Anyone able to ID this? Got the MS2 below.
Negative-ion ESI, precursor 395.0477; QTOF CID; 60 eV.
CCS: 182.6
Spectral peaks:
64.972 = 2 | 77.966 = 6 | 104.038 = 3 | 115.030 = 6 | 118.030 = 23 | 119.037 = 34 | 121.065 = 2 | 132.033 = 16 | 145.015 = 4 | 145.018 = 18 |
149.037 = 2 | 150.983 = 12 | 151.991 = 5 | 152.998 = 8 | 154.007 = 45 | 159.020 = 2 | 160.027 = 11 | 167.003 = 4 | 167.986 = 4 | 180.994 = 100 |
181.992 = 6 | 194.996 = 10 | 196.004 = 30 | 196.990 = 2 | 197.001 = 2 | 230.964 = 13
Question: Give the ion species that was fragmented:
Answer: [M-H]-
Question: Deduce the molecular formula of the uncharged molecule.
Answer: C17H17ClN2O5S
Question: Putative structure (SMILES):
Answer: CC1CC1c1ccc(CNS(=O)(=O)c2cc3c(cc2Cl)NC(=O)CO3)o1
